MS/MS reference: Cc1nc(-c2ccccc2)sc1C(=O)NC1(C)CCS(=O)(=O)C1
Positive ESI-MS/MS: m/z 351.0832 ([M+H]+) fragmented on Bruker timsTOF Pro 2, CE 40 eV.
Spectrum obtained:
351.083:215 259.090:129 221.057:54 219.059:999 202.033:490 189.061:51 178.049:25 176.053:543 174.038:164 121.011:92 104.050:62 73.011:32
Ion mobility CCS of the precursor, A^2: 183.3
